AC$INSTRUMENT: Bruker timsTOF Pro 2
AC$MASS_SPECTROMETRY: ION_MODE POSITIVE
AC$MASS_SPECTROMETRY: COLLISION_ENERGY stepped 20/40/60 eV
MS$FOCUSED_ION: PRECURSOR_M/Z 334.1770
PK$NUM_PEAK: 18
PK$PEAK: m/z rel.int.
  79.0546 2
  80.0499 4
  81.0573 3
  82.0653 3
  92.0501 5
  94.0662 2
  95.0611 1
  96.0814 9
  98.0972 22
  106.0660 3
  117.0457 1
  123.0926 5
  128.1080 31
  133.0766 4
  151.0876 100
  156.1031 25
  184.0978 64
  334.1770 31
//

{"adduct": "[M+H]+", "neutral_mass": "333.1689", "precursor_ion": "C17H24N3O4+", "fragments": "184.0978 C9H14NO3+; 151.0876 C8H11N2O+; 128.1080 C7H14NO+", "formula": "C17H23N3O4", "rdbe": "8", "groups": "amide; lactam; methoxy; pyridine", "smiles": "Cc1cnc2c(c1)N(C(=O)CN1CCCCC(OC)C1=O)CCO2"}
